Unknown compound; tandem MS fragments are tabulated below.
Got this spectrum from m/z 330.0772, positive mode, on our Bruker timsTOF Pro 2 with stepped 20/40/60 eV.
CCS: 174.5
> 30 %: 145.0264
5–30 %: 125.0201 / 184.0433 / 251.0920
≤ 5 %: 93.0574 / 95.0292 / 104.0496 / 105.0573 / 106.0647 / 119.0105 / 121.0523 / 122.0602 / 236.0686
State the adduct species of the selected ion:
[M+H]+
Exact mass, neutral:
329.0697
PRECURSOR_FORMULA:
C15H15F3NO2S+
Proposed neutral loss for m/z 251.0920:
CH3O2S
Which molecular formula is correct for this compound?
C15H14F3NO2S
Functional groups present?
aniline nitrogen, benzene ring, aryl fluoride
Molecular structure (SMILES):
Cc1ccc(NCc2cc(F)c(F)c(F)c2)cc1S(C)(=O)=O
